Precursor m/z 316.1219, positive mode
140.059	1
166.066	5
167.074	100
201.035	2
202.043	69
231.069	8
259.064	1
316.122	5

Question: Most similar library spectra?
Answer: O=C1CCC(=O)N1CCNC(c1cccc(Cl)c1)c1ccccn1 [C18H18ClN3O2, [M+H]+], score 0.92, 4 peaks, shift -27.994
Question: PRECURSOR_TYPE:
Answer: [M+H]+
Question: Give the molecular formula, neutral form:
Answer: C17H18ClN3O
Question: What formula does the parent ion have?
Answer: C17H19ClN3O+
Question: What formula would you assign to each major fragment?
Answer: 231.069 C13H12ClN2+; 202.043 C12H9ClN+; 167.074 C12H9N+; 166.066 C12H8N+
Question: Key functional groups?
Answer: amide; secondary amine; benzene ring; pyridine; aryl chloride
Question: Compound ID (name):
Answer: 2-{[(3-chlorophenyl)(pyridin-2-yl)methyl]amino}-N-cyclopropylacetamide
Question: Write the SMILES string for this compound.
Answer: O=C(CNC(c1cccc(Cl)c1)c1ccccn1)NC1CC1
Question: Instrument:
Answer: Bruker timsTOF Pro 2
Question: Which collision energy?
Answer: stepped 20/40/60 eV
Question: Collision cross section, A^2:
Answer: 175.8
